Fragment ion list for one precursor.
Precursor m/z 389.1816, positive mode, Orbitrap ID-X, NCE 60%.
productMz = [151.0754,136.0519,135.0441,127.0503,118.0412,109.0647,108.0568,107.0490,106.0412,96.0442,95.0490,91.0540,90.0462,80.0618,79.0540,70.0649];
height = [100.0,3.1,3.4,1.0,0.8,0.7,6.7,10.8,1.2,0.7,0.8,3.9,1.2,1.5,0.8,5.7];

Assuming [M+H]+, subtracting the adduct gives 389.1816 - 1.0073 = 388.1743 Da for the neutral.
We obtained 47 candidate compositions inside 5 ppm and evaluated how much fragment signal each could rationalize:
C19H24N4O5 -0.9 ppm, 100%
C14H25ClN8O3 +1.3 ppm, 100%
C13H25N8O4P +1.8 ppm, 100%
Tie-break: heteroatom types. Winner C19H24N4O5 (-0.9 ppm, RDBE 10); runner-up C14H25ClN8O3 needs more element kinds.
Going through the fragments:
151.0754 C9H11O2+, loss of C10H14N4O3
136.0519 C8H8O2+, loss of C11H17N4O3
135.0441 C8H7O2+, loss of C11H18N4O3
108.0568 C7H8O+, loss of C12H17N4O4
107.0490 C7H7O+, loss of C12H18N4O4; hydroxybenzyl
91.0540 C7H7+, loss of C12H18N4O5; benzyl/tropylium
70.0649 C4H8N+, loss of C15H17N3O5; pyrrolinium (proline/pyrrolidine immonium)
Product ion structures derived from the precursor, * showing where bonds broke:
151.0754 *Cc1ccc(OC)c(OC)c1
136.0519 *c1ccc(OC)c(OC)c1
135.0441 *c1ccc(OC)c(OC)c1
70.0649 *C1CCN(*)C1
ID: COc1ccc(CNC(=O)N2CCC(Oc3nccnc3OC)C2)cc1OC  FORMULA: C19H24N4O5
